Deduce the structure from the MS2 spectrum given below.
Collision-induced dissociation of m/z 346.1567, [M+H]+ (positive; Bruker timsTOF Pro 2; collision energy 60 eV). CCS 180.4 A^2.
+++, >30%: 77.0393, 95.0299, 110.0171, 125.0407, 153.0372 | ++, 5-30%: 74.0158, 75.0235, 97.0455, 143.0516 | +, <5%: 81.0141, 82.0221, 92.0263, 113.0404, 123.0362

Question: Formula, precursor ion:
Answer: C18H21FN3O3+
Question: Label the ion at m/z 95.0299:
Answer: C6H4F+
Question: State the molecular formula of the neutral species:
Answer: C18H20FN3O3
Question: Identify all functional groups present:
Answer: amide, methoxy, benzene ring, piperidine, aryl fluoride
Question: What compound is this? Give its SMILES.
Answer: COc1cc(C(=O)N2CCCC(c3noc(C4CC4)n3)C2)ccc1F
